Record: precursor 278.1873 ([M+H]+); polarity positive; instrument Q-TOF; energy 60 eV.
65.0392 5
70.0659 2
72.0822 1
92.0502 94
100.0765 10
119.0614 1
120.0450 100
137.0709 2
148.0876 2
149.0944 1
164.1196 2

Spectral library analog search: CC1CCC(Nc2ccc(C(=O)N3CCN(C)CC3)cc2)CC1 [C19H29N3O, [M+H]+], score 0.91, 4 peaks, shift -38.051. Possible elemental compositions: C12H24FN3O3 (-0.5 ppm), C13H28NO3P (-2.4 ppm), C15H23N3O2 (+3.6 ppm), C10H24ClN7 (+6.7 ppm), C8H20FN9O (+9.2 ppm); 9 CHNOPSFCl formulas within 10 ppm. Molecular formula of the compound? C15H23N3O2. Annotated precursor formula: C15H24N3O2+. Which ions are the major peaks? 120.0450 C7H6NO+; 100.0765 C5H10NO+; 92.0502 C6H6N+. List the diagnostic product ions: 100.0765 = methylene-morpholinium. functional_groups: amide, tertiary amine, pyridine, morpholine. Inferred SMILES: O1CCN(CCC(C)NC(=O)Cc2cccnc2)CC1.
